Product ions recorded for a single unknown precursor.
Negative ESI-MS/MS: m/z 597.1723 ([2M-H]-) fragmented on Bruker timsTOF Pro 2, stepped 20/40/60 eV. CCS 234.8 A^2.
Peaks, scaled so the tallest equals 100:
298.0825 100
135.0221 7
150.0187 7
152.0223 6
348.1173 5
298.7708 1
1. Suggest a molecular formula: C15H13N3O4
2. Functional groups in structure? amide, phenol, nitro, benzene ring, pyridine
3. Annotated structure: c1c(NC(=O)C2CC2c2cccnc2)ccc(O)c1[N+](=O)[O-]
